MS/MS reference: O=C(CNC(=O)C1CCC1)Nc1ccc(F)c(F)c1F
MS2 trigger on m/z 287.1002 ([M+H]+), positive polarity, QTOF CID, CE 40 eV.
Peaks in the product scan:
83.0496 (999, C5H7O+), 84.0814 (300, C5H10N+), 112.0764 (946, C6H10NO+), 140.0707 (318, C7H10NO2+), 145.0299 (93), 160.0391 (280)
CCS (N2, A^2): 226.8
